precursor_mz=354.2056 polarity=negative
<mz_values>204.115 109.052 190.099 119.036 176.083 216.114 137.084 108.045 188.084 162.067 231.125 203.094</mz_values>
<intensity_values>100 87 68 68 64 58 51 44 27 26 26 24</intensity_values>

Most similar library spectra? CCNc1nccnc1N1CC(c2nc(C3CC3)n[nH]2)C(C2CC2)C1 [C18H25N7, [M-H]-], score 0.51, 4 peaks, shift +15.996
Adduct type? [M-H]-
Neutral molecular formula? C18H25N7O
Report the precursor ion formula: C18H24N7O-
Main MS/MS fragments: 204.115 C11H14N3O-; 190.099 C10H12N3O-; 109.052 C4H5N4-
Determine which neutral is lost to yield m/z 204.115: C7H10N4
RDBE: 10
Groups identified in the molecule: pyrrolidine; pyrimidine
What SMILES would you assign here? CCNc1nccnc1N1CCC(c2cc(O)nc(N3CCCC3)n2)C1
Instrument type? Bruker timsTOF Pro 2
CE: 60 eV
CCS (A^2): 189.7
